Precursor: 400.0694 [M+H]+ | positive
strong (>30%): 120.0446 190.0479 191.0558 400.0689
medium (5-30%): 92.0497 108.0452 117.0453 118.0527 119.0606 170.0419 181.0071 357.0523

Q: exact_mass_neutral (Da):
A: 399.0613
Q: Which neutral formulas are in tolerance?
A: C15H10ClF4N7 (-0.3 ppm), C10H24ClFN3O4PS2 (+0.7 ppm), C15H12F3N5O3S (+2.1 ppm), C14H15Cl2F4N5 (-4.9 ppm), C13H11F6N5OS (+8.2 ppm); 205 CHNOPSFCl formulas within 10 ppm
Q: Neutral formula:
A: C15H12F3N5O3S
Q: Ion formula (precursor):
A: C15H13F3N5O3S+
Q: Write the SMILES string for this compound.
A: O=S(=O)(Nc1ccccc1OCC(F)(F)F)c1cccc(-n2cnnn2)c1
Q: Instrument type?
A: Bruker timsTOF Pro 2
Q: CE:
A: 20 eV
Q: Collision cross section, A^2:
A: 183.9
